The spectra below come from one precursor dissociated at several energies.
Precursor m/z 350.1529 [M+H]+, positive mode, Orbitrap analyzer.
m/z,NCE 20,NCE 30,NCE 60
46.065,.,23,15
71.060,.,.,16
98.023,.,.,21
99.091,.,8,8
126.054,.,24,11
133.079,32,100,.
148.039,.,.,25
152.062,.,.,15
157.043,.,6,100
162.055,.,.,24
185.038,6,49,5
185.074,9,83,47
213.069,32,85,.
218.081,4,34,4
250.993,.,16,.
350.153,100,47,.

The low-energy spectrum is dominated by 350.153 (C17H24N3O3S+), the high-energy spectrum by 157.043 (C6H9N2OS+).
FRAGMENTS: 218.081 C12H12NO3+; 213.069 C9H13N2O2S+; 185.074 C8H13N2OS+; 185.038 C7H9N2O2S+; 162.055 C9H8NO2+; 157.043 C6H9N2OS+; 148.039 C8H6NO2+; 133.079 C5H13N2S+
FORMULA: C17H23N3O3S
SMILES: CCN=C1SC(C(=O)Nc2cccc(OCC)c2)CC(=O)N1CC
